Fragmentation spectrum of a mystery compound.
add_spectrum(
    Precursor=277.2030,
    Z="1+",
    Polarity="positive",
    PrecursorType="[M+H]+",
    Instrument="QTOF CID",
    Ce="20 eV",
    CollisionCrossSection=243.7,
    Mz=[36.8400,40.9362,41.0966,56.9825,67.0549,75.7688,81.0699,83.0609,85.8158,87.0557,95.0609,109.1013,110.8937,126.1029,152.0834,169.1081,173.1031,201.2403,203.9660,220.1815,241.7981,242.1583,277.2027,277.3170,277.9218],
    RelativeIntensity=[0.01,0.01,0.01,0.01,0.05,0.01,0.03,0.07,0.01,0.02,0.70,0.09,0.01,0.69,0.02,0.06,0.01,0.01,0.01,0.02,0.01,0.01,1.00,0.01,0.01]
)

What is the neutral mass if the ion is [M+H]+? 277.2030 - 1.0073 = 276.1957 Da.
Of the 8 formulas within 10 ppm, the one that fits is C15H24N4O (+2.6 ppm, RDBE 6).
Peak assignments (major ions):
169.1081 C7H13N4O+, loss of C8H12
126.1029 C6H12N3+, loss of C9H13NO
109.1013 C8H13+, loss of C7H12N4O
95.0609 C5H7N2+, loss of C10H18N2O
83.0609 C4H7N2+, loss of C11H18N2O
67.0549 C5H7+, loss of C10H18N4O
Fragmentation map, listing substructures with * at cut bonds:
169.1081 *NC(=O)N(C)Cc1ccn(C)n1
126.1029 *N(C)Cc1ccn(C)n1
109.1013 *C(C1CCC1)C1CC1
95.0609 *Cc1ccn(C)n1
So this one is 3-[cyclobutyl(cyclopropyl)methyl]-1-methyl-1-[(1-methyl-1H-pyrazol-3-yl)methyl]urea, C15H24N4O, with SMILES CN(Cc1ccn(C)n1)C(=O)NC(C1CCC1)C1CC1.
Note: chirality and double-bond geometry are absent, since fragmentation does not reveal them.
